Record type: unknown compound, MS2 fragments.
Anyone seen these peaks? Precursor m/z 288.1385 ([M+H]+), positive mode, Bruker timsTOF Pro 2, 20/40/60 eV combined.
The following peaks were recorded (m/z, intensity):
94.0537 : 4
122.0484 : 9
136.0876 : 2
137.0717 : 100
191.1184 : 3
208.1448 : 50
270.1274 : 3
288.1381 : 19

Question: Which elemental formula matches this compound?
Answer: C12H21N3O3S
Question: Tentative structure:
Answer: CC(C)c1cc(C(=O)NCC(C)(C)S(C)(=O)=O)n[nH]1
